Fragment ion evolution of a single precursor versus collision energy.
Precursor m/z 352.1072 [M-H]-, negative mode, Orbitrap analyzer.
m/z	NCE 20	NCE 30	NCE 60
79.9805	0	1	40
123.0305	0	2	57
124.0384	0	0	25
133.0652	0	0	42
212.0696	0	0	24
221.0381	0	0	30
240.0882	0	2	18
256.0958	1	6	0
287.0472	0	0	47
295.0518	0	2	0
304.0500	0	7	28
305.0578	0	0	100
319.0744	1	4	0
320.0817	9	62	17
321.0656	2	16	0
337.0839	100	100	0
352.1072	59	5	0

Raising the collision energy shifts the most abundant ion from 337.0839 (C13H15N5O4S-) to 305.0578 (C14H13N2O4S-).
Q: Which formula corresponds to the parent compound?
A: C14H19N5O4S
Q: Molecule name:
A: Gefapixant
Q: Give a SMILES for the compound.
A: COc1cc(C(C)C)c(Oc2cnc(N)nc2N)cc1S(N)(=O)=O
